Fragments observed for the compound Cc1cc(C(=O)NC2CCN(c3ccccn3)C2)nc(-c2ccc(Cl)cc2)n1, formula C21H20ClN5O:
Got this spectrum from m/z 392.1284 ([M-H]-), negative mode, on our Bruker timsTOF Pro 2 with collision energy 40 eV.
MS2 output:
dominant (30-100%): 203.038 135.995. intermediate (5-30%): 201.022 188.015 176.027 167.061 162.011 93.045. minor (0-5%): 392.129 107.062 91.030 65.015.
Ion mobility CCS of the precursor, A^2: 207.9
